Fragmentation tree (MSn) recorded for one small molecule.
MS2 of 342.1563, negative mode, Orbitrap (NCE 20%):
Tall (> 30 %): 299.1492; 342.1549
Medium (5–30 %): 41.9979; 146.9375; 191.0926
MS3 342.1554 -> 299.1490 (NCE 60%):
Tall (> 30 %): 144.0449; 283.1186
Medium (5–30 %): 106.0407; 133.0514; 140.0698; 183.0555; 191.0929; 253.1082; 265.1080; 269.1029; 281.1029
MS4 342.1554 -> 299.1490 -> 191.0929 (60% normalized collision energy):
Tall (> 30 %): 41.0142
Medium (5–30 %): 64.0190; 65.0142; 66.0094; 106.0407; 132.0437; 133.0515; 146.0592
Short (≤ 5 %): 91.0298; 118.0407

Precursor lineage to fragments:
C17H20N5O3- -(CHNO)-> C16H19N4O2- -(C7H8O)-> C9H11N4O-
Question: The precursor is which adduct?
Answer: [M-H]-
Question: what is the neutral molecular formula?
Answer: C17H21N5O3
Question: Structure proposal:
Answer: O=C(N)C1=C(C)Nc2nc(CCCO)nn2C1c1ccc(OC)cc1
